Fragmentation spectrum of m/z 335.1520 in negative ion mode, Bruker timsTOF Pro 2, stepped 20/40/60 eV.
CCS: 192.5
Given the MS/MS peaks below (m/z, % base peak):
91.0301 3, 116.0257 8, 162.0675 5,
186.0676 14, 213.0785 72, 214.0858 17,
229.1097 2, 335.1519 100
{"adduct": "[M-H]-", "formula": "C19H20N4O2", "smiles": "COc1cccc(CNc2ccc(-c3nc(C)c(C)c(=O)[nH]3)cn2)c1"}
